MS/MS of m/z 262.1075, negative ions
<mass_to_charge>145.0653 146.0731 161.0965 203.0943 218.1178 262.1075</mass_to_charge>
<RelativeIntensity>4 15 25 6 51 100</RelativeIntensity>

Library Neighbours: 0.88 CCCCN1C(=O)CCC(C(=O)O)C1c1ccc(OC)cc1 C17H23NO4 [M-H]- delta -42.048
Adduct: [M-H]-
Formula: C14H17NO4
Fragments: 218.1178 C13H16NO2-, 203.0943 C12H13NO2-, 161.0965 C11H13O-, 146.0731 C10H10O-, 145.0653 C10H9O-
Smiles: COc1ccc(C2C(C(=O)O)CCC(=O)N2C)cc1
Instrument: Orbitrap ID-X
Collision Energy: NCE 20%
